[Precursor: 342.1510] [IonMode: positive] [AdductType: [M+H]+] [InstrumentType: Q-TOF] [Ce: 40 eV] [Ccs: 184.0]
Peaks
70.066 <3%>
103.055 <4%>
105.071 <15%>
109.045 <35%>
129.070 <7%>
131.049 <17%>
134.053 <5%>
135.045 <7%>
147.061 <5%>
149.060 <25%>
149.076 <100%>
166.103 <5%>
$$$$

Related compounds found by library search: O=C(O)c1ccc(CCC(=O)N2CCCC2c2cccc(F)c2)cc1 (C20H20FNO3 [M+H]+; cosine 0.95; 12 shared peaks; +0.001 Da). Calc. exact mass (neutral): 341.1427. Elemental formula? C20H20FNO3. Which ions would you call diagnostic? 109.045 = fluorobenzyl; 70.066 = pyrrolinium (proline/pyrrolidine immonium). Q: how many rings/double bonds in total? 11. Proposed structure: O=C(O)c1ccc(CCC(=O)N2CCCC2c2ccc(F)cc2)cc1.
